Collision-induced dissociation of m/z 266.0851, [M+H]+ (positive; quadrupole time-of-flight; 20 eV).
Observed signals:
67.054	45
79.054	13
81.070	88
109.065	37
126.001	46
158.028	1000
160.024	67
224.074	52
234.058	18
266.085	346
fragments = 160.024 C9H6NS+; 158.028 C6H8NO2S+; 81.070 C6H9+
formula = C13H15NO3S
groups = ester, amide, methoxy, thiophene
name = methyl 5-[2-(cyclopent-2-en-1-yl)acetamido]thiophene-3-carboxylate
smiles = COC(=O)c1csc(NC(=O)CC2C=CCC2)c1
